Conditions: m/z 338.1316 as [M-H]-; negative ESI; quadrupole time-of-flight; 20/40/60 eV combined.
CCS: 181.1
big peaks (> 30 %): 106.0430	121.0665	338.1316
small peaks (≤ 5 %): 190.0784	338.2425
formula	C19H18FN3O2
fragments	190.0784 C10H9FN3-
smiles	COc1cccc(CC(=O)Nc2c(-c3ccc(F)cc3)ncn2C)c1
